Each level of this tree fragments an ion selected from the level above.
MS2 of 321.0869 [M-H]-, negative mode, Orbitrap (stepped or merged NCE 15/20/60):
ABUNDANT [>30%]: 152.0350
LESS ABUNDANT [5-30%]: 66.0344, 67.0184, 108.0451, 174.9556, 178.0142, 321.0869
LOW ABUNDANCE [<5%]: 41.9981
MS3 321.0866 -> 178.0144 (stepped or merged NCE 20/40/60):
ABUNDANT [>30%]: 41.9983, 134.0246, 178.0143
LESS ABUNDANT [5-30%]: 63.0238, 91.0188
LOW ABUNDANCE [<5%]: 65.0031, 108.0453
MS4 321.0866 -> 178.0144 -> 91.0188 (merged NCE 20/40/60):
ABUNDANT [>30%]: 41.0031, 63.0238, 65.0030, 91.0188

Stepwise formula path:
C18H13N2O4- -(C10H9N)-> C8H4NO4- -(C2HNO3)-> C6H3O-
FORMULA: C18H14N2O4
NAME: FzM1.8
SMILES: O=C(Nc1cc(O)cc(C(=O)O)c1)Nc1ccc2ccccc2c1
